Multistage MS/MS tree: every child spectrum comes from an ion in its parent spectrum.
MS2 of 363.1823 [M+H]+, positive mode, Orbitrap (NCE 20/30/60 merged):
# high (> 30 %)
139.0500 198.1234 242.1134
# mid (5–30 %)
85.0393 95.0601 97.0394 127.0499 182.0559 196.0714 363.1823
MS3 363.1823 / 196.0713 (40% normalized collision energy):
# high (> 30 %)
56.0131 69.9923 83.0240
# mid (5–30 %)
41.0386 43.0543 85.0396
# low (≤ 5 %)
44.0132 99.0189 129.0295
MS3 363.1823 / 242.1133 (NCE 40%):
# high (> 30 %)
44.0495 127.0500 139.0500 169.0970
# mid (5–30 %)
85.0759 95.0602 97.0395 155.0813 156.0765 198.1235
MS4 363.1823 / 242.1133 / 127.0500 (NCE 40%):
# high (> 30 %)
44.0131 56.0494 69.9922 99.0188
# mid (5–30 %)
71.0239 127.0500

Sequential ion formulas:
C18H24FN4O3+, minus C10H14FN gives C8H10N3O3+
State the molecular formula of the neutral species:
C18H23FN4O3
Structure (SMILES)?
CCc1ccc(NC(=O)N2CCC3(C2)NC(=O)N(C(C)C)C3=O)cc1F
